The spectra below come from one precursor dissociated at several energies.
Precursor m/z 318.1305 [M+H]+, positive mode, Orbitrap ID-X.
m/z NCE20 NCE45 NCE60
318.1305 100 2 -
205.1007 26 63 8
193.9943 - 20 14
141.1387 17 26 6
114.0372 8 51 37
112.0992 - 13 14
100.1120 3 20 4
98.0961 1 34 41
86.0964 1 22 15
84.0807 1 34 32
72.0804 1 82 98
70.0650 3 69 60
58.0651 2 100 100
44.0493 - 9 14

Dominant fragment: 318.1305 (C13H24N3O2S2+) at low energy, 58.0651 (C3H8N+) at high energy.
- What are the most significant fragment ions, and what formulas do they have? 205.1007 C8H17N2O2S+; 141.1387 C8H17N2+; 114.0372 C5H8NS+; 112.0992 C6H12N2+; 100.1120 C6H14N+; 98.0961 C6H12N+; 86.0964 C5H12N+; 84.0807 C5H10N+
- Elemental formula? C13H23N3O2S2
- Proposed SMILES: CCC1CN(C)CCCN1S(=O)(=O)c1nc(C)c(C)s1
